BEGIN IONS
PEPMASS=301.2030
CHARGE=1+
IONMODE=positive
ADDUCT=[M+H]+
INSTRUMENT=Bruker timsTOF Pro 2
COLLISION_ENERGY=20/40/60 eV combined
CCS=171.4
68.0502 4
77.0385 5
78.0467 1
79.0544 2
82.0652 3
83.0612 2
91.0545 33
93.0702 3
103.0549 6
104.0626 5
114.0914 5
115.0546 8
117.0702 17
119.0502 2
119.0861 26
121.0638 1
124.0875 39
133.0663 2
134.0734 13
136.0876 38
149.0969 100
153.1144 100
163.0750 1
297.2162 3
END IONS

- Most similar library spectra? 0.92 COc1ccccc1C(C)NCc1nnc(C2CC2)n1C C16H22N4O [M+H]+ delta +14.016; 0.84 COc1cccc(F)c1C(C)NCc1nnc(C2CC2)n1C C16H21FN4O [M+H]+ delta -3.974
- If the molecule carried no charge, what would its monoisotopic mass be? 300.1950
- What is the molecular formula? C17H24N4O
- Which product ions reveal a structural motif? 91.0545 = benzyl/tropylium, 77.0385 = phenyl
- Does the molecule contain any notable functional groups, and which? methoxy; secondary amine; benzene ring
- What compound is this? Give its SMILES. COc1ccc(C)cc1C(C)NCc1nnc(C2CC2)n1C
